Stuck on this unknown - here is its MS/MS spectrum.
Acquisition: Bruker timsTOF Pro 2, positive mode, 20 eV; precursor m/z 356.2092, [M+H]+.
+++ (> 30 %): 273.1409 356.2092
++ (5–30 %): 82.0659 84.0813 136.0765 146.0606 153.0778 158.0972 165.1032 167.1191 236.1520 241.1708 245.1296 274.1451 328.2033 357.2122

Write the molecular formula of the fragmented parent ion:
C19H26N5O2+
Which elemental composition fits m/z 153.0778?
C6H9N4O+
What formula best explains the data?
C19H25N5O2
Which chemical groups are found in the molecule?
amide, secondary amine, benzene ring, piperidine, morpholine
In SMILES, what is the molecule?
Cc1c(C(=O)N2CCOC(c3ccccc3)C2)nnn1C1CCNCC1
